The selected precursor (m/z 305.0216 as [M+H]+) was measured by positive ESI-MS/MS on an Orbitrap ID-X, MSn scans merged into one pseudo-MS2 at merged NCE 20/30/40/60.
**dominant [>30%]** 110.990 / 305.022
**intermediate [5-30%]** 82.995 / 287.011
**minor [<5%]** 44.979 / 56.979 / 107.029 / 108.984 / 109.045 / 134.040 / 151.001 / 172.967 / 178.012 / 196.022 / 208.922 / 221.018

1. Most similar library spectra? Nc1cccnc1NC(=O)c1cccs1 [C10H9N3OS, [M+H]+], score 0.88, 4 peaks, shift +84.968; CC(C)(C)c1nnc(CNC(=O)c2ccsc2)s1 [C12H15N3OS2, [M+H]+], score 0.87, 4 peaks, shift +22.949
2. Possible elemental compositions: C10H6F2N2O7 (+0.1 ppm), C14H9FN2OS2 (+1.0 ppm), C15H9ClO5 (+1.6 ppm); 39 CHNOPSFCl formulas within 5 ppm
3. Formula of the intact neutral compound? C14H9FN2OS2
4. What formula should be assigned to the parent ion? C14H10FN2OS2+
5. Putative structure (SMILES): O=C(Nc1nc(-c2ccc(F)cc2)cs1)c1cccs1
